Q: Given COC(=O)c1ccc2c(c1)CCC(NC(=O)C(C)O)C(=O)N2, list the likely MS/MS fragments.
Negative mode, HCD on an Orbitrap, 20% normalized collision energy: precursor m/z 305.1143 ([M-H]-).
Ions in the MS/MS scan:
41.998 | 12 (CNO-)
88.040 | 4 (C3H6NO2-)
128.035 | 4 (C5H6NO3-)
188.071 | 17 (C11H10NO2-)
216.066 | 12 (C12H10NO3-)
232.061 | 10 (C12H10NO4-)
233.092 | 25 (C12H13N2O3-)
234.076 | 29
243.077 | 5 (C13H11N2O3-)
244.097 | 21 (C14H14NO3-)
262.108 | 8 (C14H16NO4-)
305.114 | 100 (C15H17N2O5-)
